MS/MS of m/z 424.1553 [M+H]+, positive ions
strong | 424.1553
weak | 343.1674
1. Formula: C20H21N7O2S
2. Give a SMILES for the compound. Cc1ccc(Nc2nccc(N(C)c3ccc4c(C)[nH]nc4c3)n2)cc1S(N)(=O)=O
3. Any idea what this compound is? VEGFR-2-IN-6
4. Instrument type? Orbitrap ID-X
5. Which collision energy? NCE 20%
